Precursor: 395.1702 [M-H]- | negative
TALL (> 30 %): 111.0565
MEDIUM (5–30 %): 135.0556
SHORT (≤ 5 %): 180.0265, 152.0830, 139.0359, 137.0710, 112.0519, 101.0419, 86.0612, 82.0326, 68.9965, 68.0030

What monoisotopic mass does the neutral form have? 396.1773. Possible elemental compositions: C19H23F3N4O2 (+0.4 ppm), C10H26F2N6O8 (-1.4 ppm), C14H21FN10O3 (-1.9 ppm), C17H28N6OS2 (+2.2 ppm), C16H25ClN8O2 (-3.6 ppm); 105 CHNOPSFCl formulas within 10 ppm. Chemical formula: C19H23F3N4O2. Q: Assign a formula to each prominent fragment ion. 135.0556 C7H7N2O-, 111.0565 C5H7N2O-, 68.0030 C2N2O-. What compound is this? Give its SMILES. CC(C)c1nc(C2(NC(=O)NC(c3ccccc3)C(F)(F)F)CCCC2)no1. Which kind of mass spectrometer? Bruker timsTOF Pro 2. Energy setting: 60 eV. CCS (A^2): 188.9.
